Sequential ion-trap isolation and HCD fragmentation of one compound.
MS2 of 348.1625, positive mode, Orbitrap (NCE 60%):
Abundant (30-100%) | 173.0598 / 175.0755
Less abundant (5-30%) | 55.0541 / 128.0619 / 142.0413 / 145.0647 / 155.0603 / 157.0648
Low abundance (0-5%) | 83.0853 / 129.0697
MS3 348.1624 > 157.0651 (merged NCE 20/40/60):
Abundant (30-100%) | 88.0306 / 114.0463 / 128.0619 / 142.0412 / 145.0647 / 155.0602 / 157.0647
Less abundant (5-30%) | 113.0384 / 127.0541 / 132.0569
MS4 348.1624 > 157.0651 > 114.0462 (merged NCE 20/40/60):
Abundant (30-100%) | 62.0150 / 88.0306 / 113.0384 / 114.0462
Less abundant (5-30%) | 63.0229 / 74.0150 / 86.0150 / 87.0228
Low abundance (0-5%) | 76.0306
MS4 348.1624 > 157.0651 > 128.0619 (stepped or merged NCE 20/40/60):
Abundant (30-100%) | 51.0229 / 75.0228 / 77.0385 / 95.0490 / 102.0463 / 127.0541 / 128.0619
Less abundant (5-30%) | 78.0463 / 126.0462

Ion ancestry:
C19H26NO3S+ -(C8H17NO2S)-> C11H9O+ -(C2H3O)-> C9H6+
C19H26NO3S+ -(C8H17NO2S)-> C11H9O+ -(CHO)-> C10H8+
Adduct: [M+H]+
Formula: C19H25NO3S
Smiles: CCN(C1CCCCC1)S(=O)(=O)c1ccc(OC)c2ccccc12
